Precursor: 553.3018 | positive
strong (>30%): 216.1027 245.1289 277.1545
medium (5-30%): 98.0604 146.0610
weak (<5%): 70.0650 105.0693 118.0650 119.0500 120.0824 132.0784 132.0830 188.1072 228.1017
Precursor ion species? [2M+H]+
What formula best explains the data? C15H20N2O3
Proposed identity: N-{[2-(methoxymethyl)phenyl]methyl}-3-methyl-5-oxopyrrolidine-3-carboxamide
Which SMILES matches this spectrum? C(NC(=O)C1(C)CNC(=O)C1)c1ccccc1COC
Which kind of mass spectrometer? Bruker timsTOF Pro 2
Which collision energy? stepped 20/40/60 eV
Collision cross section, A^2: 227.4
